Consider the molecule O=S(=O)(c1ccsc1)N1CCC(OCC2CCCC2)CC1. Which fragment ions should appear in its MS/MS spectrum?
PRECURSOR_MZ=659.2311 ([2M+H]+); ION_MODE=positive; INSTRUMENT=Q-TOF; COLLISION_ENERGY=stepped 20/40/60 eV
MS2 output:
Abundant (over 30%) | 330.1201
Less abundant (5 to 30%) | 230.0312, 175.9836, 146.9576
CCS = 257.8
